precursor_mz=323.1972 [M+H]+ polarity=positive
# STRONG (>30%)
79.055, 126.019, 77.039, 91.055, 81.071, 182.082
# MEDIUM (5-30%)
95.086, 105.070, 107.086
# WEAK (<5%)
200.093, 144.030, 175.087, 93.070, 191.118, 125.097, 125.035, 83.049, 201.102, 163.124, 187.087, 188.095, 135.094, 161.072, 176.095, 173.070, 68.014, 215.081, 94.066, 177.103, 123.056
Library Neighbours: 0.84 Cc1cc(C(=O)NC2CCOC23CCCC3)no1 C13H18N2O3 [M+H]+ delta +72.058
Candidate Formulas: C17H26N2O4 (+2.1 ppm), C15H28F2N2OS (+2.7 ppm), C17H26F4O (-6.4 ppm); 23 CHNOPSFCl formulas within 10 ppm
Formula: C17H26N2O4
Fragments: 182.082 C9H12NO3+; 126.019 C5H4NO3+; 105.070 C8H9+; 95.086 C7H11+; 91.055 C7H7+; 81.071 C6H9+; 79.055 C6H7+; 77.039 C6H5+
Smiles: CC(C)(C)OCc1cc(C(=O)NC2CCOC23CCCC3)no1
Instrument: Bruker timsTOF Pro 2
Collision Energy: 60 eV
Ccs: 185.8
